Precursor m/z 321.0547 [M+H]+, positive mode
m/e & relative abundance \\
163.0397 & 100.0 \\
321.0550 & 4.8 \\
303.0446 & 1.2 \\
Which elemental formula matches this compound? C14H12N2O5S
Fragment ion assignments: 163.0397 C9H7O3+
Structure, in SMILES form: O=C(O)c1csc(CNC(=O)c2cccc3c2OCCO3)n1
Instrument: Bruker timsTOF Pro 2
Which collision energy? 20 eV
CCS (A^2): 171.1
